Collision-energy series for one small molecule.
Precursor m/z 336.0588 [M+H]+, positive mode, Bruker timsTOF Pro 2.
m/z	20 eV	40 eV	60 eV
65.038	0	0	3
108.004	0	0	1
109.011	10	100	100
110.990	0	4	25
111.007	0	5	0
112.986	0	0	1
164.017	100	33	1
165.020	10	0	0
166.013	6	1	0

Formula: C13H13N5O2S2
Smiles: O=C(N)Cn1c(C)nnc1SCc1ncc(-c2cccs2)o1
